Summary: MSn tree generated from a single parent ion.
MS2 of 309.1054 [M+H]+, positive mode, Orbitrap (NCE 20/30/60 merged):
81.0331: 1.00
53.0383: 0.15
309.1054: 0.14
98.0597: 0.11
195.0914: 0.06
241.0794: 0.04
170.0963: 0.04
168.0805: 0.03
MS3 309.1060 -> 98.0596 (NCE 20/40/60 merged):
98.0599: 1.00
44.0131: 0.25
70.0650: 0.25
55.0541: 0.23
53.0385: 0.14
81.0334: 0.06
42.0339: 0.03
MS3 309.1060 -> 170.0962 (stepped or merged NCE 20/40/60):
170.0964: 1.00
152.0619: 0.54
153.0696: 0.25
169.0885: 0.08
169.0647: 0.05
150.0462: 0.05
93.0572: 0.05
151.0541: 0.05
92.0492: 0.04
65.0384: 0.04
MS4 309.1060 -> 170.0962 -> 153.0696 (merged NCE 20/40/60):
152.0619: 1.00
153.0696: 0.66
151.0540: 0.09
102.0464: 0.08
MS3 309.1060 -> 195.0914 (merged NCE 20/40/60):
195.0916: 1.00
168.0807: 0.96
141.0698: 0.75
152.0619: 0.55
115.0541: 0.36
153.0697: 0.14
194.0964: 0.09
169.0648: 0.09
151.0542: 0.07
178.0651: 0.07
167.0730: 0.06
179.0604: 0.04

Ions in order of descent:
C18H17N2OS+ -(C13H9NS)-> C5H8NO+
C18H17N2OS+ -(C6H5NOS)-> C12H12N+ -(H3N)-> C12H9+
Q: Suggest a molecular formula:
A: C18H16N2OS
Q: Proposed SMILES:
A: S=C(NCc1ccco1)Nc1ccc(-c2ccccc2)cc1
